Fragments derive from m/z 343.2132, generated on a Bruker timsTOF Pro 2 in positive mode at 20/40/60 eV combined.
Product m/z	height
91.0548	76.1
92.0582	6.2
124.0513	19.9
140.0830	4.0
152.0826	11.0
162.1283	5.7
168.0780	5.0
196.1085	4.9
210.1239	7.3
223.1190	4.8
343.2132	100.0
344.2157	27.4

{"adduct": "[M+H]+", "formula": "C19H26N4O2", "smiles": "CC1CN(Cc2ccccc2)CCCN1c1cncc(OCCO)n1", "name": "2-{[6-(4-benzyl-2-methyl-1,4-diazepan-1-yl)pyrazin-2-yl]oxy}ethan-1-ol"}
